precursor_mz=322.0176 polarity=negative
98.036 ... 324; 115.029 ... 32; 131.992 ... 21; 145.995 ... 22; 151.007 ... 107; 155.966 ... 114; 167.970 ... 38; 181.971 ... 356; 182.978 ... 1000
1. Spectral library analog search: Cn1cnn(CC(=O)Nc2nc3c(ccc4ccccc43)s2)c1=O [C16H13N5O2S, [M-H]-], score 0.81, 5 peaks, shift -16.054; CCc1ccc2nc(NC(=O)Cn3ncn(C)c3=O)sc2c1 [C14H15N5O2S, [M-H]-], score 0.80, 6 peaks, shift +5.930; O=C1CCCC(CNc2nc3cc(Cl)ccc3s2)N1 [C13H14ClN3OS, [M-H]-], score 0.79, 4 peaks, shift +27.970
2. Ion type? [M-H]-
3. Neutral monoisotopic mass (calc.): 323.0244
4. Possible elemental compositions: C12H10ClN5O2S (+1.6 ppm), C11H15Cl2N3O2S (-4.1 ppm), C7H11Cl2N9S (+4.2 ppm), C11H11F2NO6S (-8.2 ppm), C15H12ClFNO2P (-9.1 ppm); 83 CHNOPSFCl formulas within 10 ppm
5. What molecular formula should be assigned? C12H10ClN5O2S
6. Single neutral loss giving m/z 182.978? C5H5N3O2
7. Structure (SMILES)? Cn1cnn(CC(=O)Nc2nc3c(Cl)cccc3s2)c1=O
8. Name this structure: N-(4-chloro-1,3-benzothiazol-2-yl)-2-(4-methyl-5-oxo-4,5-dihydro-1H-1,2,4-triazol-1-yl)acetamide
9. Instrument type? Bruker timsTOF Pro 2
10. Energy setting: 60 eV
11. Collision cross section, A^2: 170.9
